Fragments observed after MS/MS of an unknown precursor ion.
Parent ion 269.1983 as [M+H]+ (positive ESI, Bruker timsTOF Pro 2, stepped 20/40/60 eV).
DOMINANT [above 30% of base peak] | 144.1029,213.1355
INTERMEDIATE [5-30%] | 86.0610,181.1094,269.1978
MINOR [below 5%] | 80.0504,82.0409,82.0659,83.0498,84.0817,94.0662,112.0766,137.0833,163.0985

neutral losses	C4H8 (butene) to 213.1355
formula	C13H24N4O2
groups	alcohol; methoxy; tertiary amine; pyrrolidine
smiles	COC1CC(CO)N(Cc2ncnn2C(C)(C)C)C1
